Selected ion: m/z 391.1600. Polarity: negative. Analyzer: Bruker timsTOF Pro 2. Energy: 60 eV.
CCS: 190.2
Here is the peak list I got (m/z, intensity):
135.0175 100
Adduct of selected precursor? [M+HCOO]-. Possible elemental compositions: C15H21F3N4O2 (+0.4 ppm), C15H29F3OS2 (+1.7 ppm), C10H22ClF3N8 (+2.9 ppm), C11H23N8O3P (-3.7 ppm); 56 CHNOPSFCl formulas within 10 ppm. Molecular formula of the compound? C15H21F3N4O2. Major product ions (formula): 135.0175 C4H2F3N2-. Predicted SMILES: O=C(NC1CCCOC1)N1CCC(n2ccc(C(F)(F)F)n2)CC1.
